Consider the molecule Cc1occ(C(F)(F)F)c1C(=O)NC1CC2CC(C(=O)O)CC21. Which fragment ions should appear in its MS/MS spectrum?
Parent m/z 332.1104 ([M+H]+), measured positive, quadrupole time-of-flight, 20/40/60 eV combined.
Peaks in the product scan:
Strong (above 30% of base peak)	77.039 / 91.055 [C7H7+] / 93.070 / 134.025 / 174.037 / 177.017 [C7H4F3O2+] / 220.059 [C9H9F3NO2+] / 286.105 [C14H15F3NO2+]
Ion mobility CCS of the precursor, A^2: 169.0
